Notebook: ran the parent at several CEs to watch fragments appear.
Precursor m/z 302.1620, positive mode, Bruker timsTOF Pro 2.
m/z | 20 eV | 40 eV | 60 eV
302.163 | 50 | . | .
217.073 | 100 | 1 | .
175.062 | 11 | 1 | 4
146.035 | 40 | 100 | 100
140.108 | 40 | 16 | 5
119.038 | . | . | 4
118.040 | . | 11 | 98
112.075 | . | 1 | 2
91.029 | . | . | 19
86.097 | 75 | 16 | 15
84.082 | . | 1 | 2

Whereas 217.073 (C10H9N4O2+) is the most intense fragment under gentle conditions, 146.035 (C7H4N3O+) prevails under harsh ones.
{"adduct": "[M+H]+", "fragments": "217.073 C10H9N4O2+, 175.062 C8H7N4O+, 146.035 C7H4N3O+, 140.108 C8H14NO+, 118.040 C6H4N3+, 91.029 C5H3N2+, 86.097 C5H12N+", "formula": "C15H19N5O2", "name": "N-[3-oxo-3-(piperidin-1-yl)propyl]-1H-pyrazolo[3,4-b]pyridine-5-carboxamide", "smiles": "O=C(NCCC(=O)N1CCCCC1)c1cnc2[nH]ncc2c1"}
